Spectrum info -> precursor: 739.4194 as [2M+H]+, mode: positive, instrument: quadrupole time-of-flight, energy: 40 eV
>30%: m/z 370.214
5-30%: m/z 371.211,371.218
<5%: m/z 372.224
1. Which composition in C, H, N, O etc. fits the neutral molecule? C21H27N3O3
2. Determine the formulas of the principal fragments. 370.214 C21H28N3O3+
